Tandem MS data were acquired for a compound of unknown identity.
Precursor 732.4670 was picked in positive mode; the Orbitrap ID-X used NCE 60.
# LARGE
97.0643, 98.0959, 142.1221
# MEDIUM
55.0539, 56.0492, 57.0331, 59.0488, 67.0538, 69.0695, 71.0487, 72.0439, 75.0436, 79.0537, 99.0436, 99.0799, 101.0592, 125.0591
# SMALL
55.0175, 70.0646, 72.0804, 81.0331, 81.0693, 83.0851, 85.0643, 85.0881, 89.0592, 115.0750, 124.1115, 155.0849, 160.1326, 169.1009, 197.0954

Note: [M+H]+ assumed; M = 732.4670 - 1.0073 = 731.4597 Da.
Against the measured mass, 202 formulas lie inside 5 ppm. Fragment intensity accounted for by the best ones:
C40H60F3N5O4 0.0 ppm, 100%
C38H65N7O3S2 +0.9 ppm, 100%
C41H65NO10 -1.5 ppm, 100%
Coverage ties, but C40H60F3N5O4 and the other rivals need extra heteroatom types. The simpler C41H65NO10 is right (-1.5 ppm; RDBE 10).
Working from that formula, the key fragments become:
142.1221 C8H16NO+, loss of C33H50O9
101.0592 C5H9O2+, loss of C36H57NO8
99.0799 C6H11O+, loss of C35H55NO9
99.0436 C5H7O2+, loss of C36H59NO8
98.0959 C6H12N+, loss of C35H54O10
97.0643 C6H9O+, loss of C35H57NO9
75.0436 C3H7O2+, loss of C38H59NO8
Fragment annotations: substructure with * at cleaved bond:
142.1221 *C1CCC(N(C)C)C(C)O1
99.0799 *C1CCC(*)C(C)O1
98.0959 *CC(C(*)C)N(C)C
97.0643 *C1CCC(*)C(C)O1
Identity: Spinosyn A, C41H65NO10, structure CCC1CCCC(OC2CCC(N(C)C)C(C)O2)C(C)C(=O)C2=CC3C(C=CC4CC(OC5OC(C)C(OC)C(OC)C5OC)CC43)C2CC(=O)O1.
The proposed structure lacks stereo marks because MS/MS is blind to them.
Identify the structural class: Organic oxygen compounds > Organooxygen compounds
